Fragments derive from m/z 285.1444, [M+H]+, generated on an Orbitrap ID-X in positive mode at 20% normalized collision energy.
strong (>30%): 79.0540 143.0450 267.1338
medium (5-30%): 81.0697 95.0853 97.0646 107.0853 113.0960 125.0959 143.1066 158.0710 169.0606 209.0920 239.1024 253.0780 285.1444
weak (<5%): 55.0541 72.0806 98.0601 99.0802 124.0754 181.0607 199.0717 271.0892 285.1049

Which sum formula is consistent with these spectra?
C13H20N2O5
Calculated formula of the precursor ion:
C13H21N2O5+
Major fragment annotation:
267.1338 C13H19N2O4+; 143.0450 C5H7N2O3+; 107.0853 C8H11+; 95.0853 C7H11+; 79.0540 C6H7+
Functional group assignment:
amide; alcohol; methoxy
Structure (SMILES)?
C(O)CC(NC(=O)c1cc(OC)no1)C1CCOCC1
Identified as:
N-[3-hydroxy-1-(oxan-4-yl)propyl]-3-methoxy-1,2-oxazole-5-carboxamide
